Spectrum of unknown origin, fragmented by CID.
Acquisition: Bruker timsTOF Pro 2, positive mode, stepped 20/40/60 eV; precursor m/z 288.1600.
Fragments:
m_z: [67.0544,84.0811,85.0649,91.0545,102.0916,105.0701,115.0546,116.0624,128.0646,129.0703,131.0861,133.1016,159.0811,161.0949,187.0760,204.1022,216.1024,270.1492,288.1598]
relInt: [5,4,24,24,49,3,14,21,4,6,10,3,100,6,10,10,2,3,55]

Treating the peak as [M+H]+ leaves a neutral of 288.1600 - 1.0073 = 287.1527 Da.
Formula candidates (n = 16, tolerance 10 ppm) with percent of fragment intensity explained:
C8H23FN5O3P +1.6 ppm, 81%
C17H21NO3 +2.0 ppm, 97%
C10H18FN7O2 +7.4 ppm, 92%
C17H21NO3 explains the most fragment signal, so it is taken as the formula (+2.0 ppm, 8 rings plus double bonds).
Which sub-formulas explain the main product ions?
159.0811 C11H11O+, loss of C6H11NO2
116.0624 C9H8+, loss of C8H14NO3
115.0546 C9H7+, loss of C8H15NO3
102.0916 C5H12NO+, loss of C12H10O2
85.0649 C5H9O+, loss of C12H13NO2
Explained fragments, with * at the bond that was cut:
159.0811 *Cc1coc2c(C)c(C)ccc12
102.0916 *NCC1CCCO1
85.0649 *CC1CCCO1
Record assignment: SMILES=C1CCOC1CNC(=O)Cc1coc2c(C)c(C)ccc12; formula=C17H21NO3
